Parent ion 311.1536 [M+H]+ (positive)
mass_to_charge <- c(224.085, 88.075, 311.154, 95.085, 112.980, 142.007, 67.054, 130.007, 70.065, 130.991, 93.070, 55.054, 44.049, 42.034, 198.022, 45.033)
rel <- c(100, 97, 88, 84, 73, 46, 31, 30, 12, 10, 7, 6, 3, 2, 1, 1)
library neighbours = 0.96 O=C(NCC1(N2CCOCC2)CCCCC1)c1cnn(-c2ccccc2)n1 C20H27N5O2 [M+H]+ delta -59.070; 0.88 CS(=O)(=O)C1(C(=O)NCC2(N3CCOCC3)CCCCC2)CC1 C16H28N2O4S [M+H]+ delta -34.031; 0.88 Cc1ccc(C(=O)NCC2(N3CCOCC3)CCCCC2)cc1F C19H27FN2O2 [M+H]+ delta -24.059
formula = C14H22N4O2S
neutral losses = C4H9NO (morpholine) to 224.085
groups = amide; tertiary amine; morpholine
smiles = n1cc(C(=O)NCC2(N3CCOCC3)CCCCC2)ns1
instrument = Orbitrap ID-X
collision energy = NCE 20/30/60 merged
